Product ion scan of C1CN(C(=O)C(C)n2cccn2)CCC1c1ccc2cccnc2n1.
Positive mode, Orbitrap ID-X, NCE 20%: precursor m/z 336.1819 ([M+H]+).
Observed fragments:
135.091 2
214.134 9 C13H16N3+
268.145 13 C16H18N3O+
336.182 100 C19H22N5O+
